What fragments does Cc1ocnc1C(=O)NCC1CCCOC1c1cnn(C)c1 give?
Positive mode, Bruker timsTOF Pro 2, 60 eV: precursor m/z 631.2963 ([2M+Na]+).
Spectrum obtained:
above 30% of base peak:
137.0706 [C7H9N2O+],154.0976 [C7H12N3O+],164.0686 [C7H11NNaO2+]
5-30%:
144.0631,152.0713 [C8H10NO2+],155.0824,252.1336,282.1224 [C14H17N3NaO2+],298.1164 [C14H17N3NaO3+]
